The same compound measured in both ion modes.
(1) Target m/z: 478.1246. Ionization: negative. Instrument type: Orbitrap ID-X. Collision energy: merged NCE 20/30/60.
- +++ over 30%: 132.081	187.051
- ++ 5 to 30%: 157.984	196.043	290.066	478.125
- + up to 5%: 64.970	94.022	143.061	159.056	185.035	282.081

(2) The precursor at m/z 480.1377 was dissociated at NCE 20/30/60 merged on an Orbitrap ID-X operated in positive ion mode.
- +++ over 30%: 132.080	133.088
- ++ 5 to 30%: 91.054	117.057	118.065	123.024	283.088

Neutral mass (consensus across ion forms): 479.1319 from 478.1246 as [M-H]-; 479.1304 from 480.1377 as [M+H]+
{"formula": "C25H22FN3O4S", "fragments": "from the [M-H]- precursor, 290.066 C15H13FNO2S-; 196.043 C9H10NO2S-; 187.051 C10H7N2O2-; 159.056 C9H7N2O-; 132.081 C9H10N-", "smiles": "CC1Cc2ccccc2N1S(=O)(=O)c1ccc(F)c(C(=O)Nc2ccc3c(c2)CCC(=O)N3)c1"}
